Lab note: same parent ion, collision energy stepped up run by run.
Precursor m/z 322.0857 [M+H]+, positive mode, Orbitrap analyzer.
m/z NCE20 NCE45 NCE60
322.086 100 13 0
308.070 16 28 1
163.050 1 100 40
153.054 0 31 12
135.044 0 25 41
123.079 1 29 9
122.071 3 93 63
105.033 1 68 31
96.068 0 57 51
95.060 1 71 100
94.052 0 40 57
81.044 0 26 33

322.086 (C14H16N3O4S+) dominates at low energy and 95.060 (C5H7N2+) at high energy.
1. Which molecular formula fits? C14H15N3O4S
2. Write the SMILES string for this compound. c1cc(S(=O)(=O)N2CCn3nccc3C2)ccc1C(=O)OC
